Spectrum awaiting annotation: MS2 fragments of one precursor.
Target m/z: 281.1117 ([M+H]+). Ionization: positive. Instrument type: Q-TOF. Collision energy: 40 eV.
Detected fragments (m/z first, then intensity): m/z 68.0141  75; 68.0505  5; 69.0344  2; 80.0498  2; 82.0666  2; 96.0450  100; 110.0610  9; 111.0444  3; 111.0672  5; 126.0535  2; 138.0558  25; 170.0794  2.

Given [M+H]+, one obtains M = 281.1117 - 1.0073 = 280.1044 Da.
Elemental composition C11H15F3N2O3 (+3.4 ppm, RDBE 4), picked from 27 formulas within 10 ppm.
Main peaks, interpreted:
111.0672 C6H9NO+, loss of C5H7F3NO2
96.0450 C5H6NO+, loss of C6H10F3NO2
68.0505 C4H6N+, loss of C7H10F3NO3
Suggested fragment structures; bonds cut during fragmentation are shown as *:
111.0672 *c1c(CC)noc1C
The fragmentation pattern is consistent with CCc1noc(C)c1C(=O)NCC(C)(O)C(F)(F)F, formula C11H15F3N2O3.
